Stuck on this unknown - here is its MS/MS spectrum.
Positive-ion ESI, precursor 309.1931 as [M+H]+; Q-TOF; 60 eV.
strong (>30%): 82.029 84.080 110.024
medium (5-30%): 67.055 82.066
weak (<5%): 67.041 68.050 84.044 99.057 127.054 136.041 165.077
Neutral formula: C15H24N4O3. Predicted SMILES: Cc1cc(C(=O)NC2CCN(C(=O)NC(C)(C)C)CC2)on1.
